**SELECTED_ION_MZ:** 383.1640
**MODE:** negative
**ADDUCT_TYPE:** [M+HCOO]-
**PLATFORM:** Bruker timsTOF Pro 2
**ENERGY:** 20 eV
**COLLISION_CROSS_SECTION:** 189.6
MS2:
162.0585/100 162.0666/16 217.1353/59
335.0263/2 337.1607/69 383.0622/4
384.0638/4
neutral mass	338.1664
precursor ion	C18H27N2O5S-
fragments	337.1607 C17H25N2O3S-, 217.1353 C13H17N2O-, 162.0585 C6H12NO2S-
neutral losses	CH2O2 (formic acid from the adduct) to 337.1607
formula	C17H26N2O3S
rdbe	6
groups	urea, benzene ring
smiles	Cc1cc(C)cc(CCNC(=O)N2CCS(=O)(=O)C(C)C2C)c1
